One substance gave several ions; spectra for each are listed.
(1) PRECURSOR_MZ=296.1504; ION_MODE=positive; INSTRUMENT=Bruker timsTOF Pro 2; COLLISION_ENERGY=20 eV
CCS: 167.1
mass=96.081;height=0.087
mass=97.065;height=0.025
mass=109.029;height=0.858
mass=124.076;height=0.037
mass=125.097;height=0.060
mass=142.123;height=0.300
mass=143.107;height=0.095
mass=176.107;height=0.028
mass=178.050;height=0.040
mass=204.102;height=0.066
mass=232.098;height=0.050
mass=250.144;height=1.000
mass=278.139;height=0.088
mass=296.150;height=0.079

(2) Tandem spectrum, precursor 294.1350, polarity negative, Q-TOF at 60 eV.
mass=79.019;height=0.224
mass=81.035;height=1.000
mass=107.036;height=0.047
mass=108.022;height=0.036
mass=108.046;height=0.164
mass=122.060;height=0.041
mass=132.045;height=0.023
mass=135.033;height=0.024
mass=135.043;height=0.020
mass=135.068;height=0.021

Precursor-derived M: 295.1431 from 296.1504 as [M+H]+, 295.1423 from 294.1350 as [M-H]-.
Question: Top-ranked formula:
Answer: C15H21NO5
Question: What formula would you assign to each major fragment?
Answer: from the [M-H]- precursor, 122.060 C7H8NO-, 108.046 C6H6NO-, 108.022 C6H4O2-, 81.035 C5H5O-, 79.019 C5H3O-
Question: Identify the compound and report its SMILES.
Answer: CCOC1CC(NC(=O)c2coc(C)c2)(C(=O)O)C1(C)C
Question: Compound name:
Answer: 3-ethoxy-2,2-dimethyl-1-(5-methylfuran-3-amido)cyclobutane-1-carboxylic acid
